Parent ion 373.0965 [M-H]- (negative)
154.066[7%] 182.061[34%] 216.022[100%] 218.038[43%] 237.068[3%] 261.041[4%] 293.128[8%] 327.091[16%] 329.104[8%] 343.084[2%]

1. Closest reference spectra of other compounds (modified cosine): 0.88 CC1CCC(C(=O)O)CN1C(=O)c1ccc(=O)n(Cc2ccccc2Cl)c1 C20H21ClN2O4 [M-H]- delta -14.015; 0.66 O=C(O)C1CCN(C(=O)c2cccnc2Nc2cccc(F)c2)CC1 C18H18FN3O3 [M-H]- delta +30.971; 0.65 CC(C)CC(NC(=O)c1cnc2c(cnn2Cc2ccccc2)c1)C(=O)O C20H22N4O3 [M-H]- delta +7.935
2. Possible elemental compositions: C19H19ClN2O4 (+1.2 ppm), C9H16F6N4O5 (+3.4 ppm), C11H16FN8O4P (+5.8 ppm); 140 CHNOPSFCl formulas within 10 ppm
3. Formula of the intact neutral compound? C19H19ClN2O4
4. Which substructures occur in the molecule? carboxylic acid; amide; benzene ring; pyridine; pyrrolidine; aryl chloride
5. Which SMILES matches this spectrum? CC1(C(=O)O)CCN(C(=O)c2ccc(=O)n(Cc3ccccc3Cl)c2)C1
6. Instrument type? Bruker timsTOF Pro 2
7. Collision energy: 40 eV
8. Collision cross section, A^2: 184.9
